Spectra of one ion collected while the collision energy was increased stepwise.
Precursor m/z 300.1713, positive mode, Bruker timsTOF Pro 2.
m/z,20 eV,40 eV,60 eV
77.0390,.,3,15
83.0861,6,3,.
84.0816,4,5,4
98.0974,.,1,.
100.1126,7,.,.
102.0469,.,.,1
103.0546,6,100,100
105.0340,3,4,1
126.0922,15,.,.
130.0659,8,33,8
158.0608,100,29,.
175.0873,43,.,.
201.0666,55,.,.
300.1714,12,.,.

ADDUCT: [M+H]+
FRAGMENTS: 201.0666 C11H9N2O2+, 175.0873 C10H11N2O+, 158.0608 C10H8NO+, 130.0659 C9H8N+, 126.0922 C7H12NO+, 77.0390 C6H5+
FORMULA: C17H21N3O2
SMILES: CC(C)C1CCN1C(=O)NCc1coc(-c2ccccc2)n1
